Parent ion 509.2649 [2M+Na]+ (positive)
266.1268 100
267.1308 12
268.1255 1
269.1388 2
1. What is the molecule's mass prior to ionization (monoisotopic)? 243.1372
2. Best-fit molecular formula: C14H17N3O
3. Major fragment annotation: 266.1268 C14H17N3NaO+
4. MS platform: Bruker timsTOF Pro 2
5. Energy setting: 20/40 eV combined
6. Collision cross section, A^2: 232.5
